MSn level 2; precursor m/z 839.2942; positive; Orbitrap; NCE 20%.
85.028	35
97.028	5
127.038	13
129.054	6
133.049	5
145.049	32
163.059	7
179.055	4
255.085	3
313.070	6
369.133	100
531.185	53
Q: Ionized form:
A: [M+H]+
Q: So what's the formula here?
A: C39H50O20
Q: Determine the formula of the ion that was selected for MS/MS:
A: C39H51O20+
Q: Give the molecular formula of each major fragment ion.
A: 531.185 C27H31O11+, 369.133 C21H21O6+, 145.049 C6H9O4+, 127.038 C6H7O3+, 85.028 C4H5O2+
Q: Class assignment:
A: Phenylpropanoids and polyketides > Flavonoids
Q: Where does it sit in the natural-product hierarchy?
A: Shikimates and Phenylpropanoids; Flavonoids
Q: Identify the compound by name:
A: Epimedin A1
Q: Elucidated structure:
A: COc1ccc(-c2oc3c(CC=C(C)C)c(OC4OC(CO)C(O)C(O)C4O)cc(O)c3c(=O)c2OC2OC(C)C(O)C(OC3OC(CO)C(O)C(O)C3O)C2O)cc1
Q: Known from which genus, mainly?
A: Vancouveria
